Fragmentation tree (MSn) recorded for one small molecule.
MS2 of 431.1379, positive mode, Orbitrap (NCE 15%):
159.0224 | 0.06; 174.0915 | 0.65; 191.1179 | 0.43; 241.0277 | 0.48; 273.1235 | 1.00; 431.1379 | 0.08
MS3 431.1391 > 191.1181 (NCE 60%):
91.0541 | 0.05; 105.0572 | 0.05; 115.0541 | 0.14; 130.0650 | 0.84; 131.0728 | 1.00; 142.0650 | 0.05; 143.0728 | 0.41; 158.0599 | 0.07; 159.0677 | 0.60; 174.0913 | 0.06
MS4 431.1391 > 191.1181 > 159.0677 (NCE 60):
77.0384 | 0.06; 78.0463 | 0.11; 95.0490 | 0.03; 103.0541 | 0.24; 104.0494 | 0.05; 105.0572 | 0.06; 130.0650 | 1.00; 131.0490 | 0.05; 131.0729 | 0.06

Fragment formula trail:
C20H23N4O5S+ -(C9H8N2O4S)-> C11H15N2O+ -(CH6N)-> C10H9NO+
{"adduct": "[M+H]+", "formula": "C20H22N4O5S", "name": "EiM08-26631", "smiles": "COc1ccc2[nH]cc(CCNC(=O)c3sc(NC(=O)CCC(=O)O)nc3C)c2c1"}
